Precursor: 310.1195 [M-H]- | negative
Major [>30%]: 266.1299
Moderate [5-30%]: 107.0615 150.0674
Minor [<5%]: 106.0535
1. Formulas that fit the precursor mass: C17H17N3O3 (-0.7 ppm), C10H17N9OS (-2.9 ppm), C11H23Cl2N5O (-3.8 ppm), C11H22ClN3O5 (+6.4 ppm); 37 CHNOPSFCl formulas within 10 ppm
2. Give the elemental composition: C17H17N3O3
3. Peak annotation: 266.1299 C16H16N3O-, 150.0674 C7H8N3O-, 107.0615 C6H7N2-
4. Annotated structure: O=C(NC1CC(C(=O)O)c2ccccc21)c1c[nH]c(C2CC2)n1
5. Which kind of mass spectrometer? Bruker timsTOF Pro 2
6. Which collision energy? 20/40/60 eV combined
7. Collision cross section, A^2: 182.6
